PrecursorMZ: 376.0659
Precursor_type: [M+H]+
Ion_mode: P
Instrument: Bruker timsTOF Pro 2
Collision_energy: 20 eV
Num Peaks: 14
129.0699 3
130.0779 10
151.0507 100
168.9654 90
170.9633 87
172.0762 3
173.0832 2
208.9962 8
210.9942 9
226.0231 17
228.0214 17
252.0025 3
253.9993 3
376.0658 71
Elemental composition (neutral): C17H18BrN3O2
Note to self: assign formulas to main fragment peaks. 226.0231 C10H13BrN+; 208.9962 C10H10Br+; 168.9654 C7H6Br+; 151.0507 C7H7N2O2+; 130.0779 C10H10+
Enter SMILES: COc1ncccc1NC(=O)N1CC(Cc2ccccc2Br)C1
